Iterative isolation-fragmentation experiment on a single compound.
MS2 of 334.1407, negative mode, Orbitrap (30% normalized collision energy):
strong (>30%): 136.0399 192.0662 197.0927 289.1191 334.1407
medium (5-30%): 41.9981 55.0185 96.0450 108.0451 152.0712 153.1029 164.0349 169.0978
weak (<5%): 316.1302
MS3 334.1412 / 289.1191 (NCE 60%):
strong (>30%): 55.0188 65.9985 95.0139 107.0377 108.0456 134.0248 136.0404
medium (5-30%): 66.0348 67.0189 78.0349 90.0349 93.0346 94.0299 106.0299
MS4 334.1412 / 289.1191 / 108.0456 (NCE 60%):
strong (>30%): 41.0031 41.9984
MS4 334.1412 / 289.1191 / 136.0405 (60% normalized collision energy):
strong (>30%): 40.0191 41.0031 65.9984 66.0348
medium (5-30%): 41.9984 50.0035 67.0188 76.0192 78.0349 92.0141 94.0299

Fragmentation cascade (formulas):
C16H20N3O5-, minus CH3NO gives C15H17N2O4-, minus C9H11NO3 gives C6H6NO-
C16H20N3O5-, minus CH3NO gives C15H17N2O4-, minus C8H11NO2 gives C7H6NO2-
Q: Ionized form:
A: [M-H]-
Q: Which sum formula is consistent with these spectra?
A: C16H21N3O5
Q: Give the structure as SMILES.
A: O1COc2ccc(NC(=O)C(C)N3CCCC(O)(C(N)=O)C3)cc21
